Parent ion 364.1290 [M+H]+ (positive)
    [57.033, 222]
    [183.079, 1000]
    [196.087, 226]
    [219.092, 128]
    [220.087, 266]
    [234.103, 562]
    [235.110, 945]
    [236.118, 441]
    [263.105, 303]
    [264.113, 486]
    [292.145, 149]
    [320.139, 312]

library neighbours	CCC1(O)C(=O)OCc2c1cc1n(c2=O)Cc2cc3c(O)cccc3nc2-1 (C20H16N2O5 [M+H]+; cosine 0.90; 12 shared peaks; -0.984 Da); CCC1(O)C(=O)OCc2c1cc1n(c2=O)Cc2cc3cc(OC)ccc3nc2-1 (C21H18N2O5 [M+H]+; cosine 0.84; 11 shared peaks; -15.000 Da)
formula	C20H17N3O4
rdbe	14
smiles	CCC1(O)C(=O)OCc2c1cc1n(c2=O)Cc2cc3c(N)cccc3nc2-1
name	9-Aminocamptothecin
instrument	Orbitrap ID-X
collision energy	NCE 60
